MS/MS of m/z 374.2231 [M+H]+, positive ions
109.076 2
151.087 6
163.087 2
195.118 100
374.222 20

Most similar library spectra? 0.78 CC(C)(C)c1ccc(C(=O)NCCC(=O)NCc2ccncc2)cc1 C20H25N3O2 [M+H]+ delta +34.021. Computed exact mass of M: 373.2154. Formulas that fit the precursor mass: C24H27N3O (+1.1 ppm), C21H28FN3O2 (-2.0 ppm), C15H34Cl2FN5 (-4.6 ppm), C19H27F4N3 (+4.6 ppm); 42 CHNOPSFCl formulas within 10 ppm. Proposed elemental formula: C24H27N3O. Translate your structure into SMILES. Cc1cc(C)cc(-c2ccc(CNCCC(=O)NCc3ccccn3)cc2)c1. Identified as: 3-[({3',5'-dimethyl-[1,1'-biphenyl]-4-yl}methyl)amino]-N-[(pyridin-2-yl)methyl]propanamide. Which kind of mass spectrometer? Bruker timsTOF Pro 2. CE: 20 eV. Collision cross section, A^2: 208.2.
